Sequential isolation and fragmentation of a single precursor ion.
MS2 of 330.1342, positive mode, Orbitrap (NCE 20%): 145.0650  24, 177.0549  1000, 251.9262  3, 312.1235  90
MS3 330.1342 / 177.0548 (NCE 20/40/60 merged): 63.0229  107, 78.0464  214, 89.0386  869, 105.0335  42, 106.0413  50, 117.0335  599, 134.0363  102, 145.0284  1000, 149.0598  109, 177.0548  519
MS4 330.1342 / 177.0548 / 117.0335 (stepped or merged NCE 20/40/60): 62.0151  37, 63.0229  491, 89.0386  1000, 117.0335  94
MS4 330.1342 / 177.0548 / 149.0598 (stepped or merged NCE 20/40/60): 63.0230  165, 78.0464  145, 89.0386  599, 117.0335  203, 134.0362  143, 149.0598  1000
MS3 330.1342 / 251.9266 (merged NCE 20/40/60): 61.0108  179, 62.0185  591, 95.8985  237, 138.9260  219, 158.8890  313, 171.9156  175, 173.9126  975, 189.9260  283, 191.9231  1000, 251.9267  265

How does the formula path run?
C18H20NO5+, minus C8H11NO2 gives C10H9O3+, minus C2H4O2 gives C8H5O+
C18H20NO5+, minus C8H11NO2 gives C10H9O3+, minus CO gives C9H9O2+
{"adduct": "[M+H]+", "formula": "C18H19NO5", "class": "Phenylpropanoids and polyketides > Cinnamic acids and derivatives > Hydroxycinnamic acids and derivatives", "smiles": "COc1cc(C=CC(=O)NCC(O)c2ccc(O)cc2)ccc1O", "name": "N-trans-Feruloyloctopamine"}
